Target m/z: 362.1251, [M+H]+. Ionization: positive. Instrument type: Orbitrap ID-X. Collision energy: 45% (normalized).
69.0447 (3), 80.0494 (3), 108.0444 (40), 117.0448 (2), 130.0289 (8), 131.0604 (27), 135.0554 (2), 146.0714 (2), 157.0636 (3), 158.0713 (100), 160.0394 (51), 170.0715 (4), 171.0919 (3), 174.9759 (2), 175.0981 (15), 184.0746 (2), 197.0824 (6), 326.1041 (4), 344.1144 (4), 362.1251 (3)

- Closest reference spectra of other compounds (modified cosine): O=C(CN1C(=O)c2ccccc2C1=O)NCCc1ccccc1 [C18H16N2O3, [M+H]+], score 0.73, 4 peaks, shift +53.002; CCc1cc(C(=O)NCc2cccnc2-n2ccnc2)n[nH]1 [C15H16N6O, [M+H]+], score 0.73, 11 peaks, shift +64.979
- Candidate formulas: C19H15N5O3 (+0.9 ppm), C14H16ClN9O (+3.3 ppm), C10H21ClFN5O6 (+3.8 ppm); 43 CHNOPSFCl formulas within 5 ppm
- Determine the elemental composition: C19H15N5O3
- What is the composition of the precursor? C19H16N5O3+
- Assign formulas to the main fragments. 344.1144 C19H14N5O2+, 197.0824 C11H9N4+, 175.0981 C9H11N4+, 160.0394 C9H6NO2+, 158.0713 C9H8N3+, 131.0604 C8H7N2+, 130.0289 C8H4NO+, 69.0447 C3H5N2+
- Propose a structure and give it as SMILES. O=C(CN1C(=O)c2ccccc2C1=O)NCc1cccnc1-n1ccnc1
